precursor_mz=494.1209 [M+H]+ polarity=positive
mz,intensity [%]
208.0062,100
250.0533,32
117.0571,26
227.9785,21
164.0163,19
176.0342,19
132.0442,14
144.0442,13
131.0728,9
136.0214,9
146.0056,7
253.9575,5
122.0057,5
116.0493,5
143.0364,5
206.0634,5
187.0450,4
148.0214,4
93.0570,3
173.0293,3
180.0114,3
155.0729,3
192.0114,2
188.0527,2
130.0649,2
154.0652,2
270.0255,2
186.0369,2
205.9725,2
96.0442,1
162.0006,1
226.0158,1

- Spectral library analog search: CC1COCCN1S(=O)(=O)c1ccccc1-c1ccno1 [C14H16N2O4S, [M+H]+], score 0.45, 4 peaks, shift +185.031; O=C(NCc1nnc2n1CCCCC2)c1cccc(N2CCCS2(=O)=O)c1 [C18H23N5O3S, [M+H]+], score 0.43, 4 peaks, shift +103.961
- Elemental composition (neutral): C22H24FN3O5S2
- Fragment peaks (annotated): 250.0533 C12H12NO3S+; 206.0634 C11H12NOS+; 132.0442 C8H6NO+
- The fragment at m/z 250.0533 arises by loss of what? C10H13FN2O2S
- Connectivity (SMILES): C(CC)S(=O)(=O)c1c(S(=O)(=O)CCC)c(C(=O)NN=Cc2cccc(F)c2)n2ccccc12
- Library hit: N'-(3-fluorobenzylidene)-1,2-bis(propylsulfonyl)-3-indolizinecarbohydrazide
- Instrument: Orbitrap ID-X
- Energy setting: 60% (normalized)
